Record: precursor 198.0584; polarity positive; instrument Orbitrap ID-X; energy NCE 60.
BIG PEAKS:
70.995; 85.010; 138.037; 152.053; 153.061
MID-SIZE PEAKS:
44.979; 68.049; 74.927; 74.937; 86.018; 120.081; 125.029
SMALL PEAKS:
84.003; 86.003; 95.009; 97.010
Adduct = [M+H]+
Formula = C9H11NO2S
Smiles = Cc1nc(C2CC2)sc1CC(=O)O
